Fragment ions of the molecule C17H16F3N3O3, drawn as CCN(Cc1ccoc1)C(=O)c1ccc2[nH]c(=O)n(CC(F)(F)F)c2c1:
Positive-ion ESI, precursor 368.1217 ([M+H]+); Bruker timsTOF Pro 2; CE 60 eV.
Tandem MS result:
Dominant: [81.034	165.047	187.049	215.044	243.040]
Intermediate: [137.052	146.048	167.042]
Collision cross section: 181.3
